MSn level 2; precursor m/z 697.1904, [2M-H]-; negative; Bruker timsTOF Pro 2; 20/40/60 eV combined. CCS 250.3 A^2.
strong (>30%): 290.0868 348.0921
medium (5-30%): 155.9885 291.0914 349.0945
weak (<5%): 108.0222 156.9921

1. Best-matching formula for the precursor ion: C34H37N2O10S2-
2. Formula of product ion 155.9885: C6H4O3S-
3. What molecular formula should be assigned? C17H19NO5S
4. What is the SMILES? Cc1cc(C)cc(N(C)S(=O)(=O)c2ccc(OCC(=O)O)cc2)c1
5. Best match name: 2-{4-[(3,5-dimethylphenyl)(methyl)sulfamoyl]phenoxy}acetic acid
